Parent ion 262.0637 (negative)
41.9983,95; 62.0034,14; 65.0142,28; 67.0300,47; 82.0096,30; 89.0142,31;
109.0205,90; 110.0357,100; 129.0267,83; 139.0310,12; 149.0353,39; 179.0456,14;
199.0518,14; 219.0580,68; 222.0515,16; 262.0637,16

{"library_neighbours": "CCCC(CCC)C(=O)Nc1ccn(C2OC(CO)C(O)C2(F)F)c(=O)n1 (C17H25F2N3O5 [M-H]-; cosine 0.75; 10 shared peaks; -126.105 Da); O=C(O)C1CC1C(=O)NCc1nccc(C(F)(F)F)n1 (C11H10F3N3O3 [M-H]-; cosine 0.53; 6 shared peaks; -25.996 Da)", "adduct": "[M-H]-", "formula": "C9H11F2N3O4", "fragments": "219.0580 C8H9F2N2O3-; 149.0353 C7H5N2O2-; 129.0267 C5H3F2N2-; 110.0357 C4H4N3O-; 89.0142 C5HN2-; 67.0300 C3H3N2-; 65.0142 C3HN2-; 41.9983 CNO-", "diagnostic_ions": "41.9983 = cyanate", "groups": "alcohol, pyrimidine", "smiles": "Nc1ccn(C2OC(CO)C(O)C2(F)F)c(=O)n1", "name": "gemcitabine", "main_family": "Trichocomaceae", "instrument": "Orbitrap ID-X, MSn scans merged into one pseudo-MS2", "collision_energy": "stepped or merged NCE 15/20/40/60"}
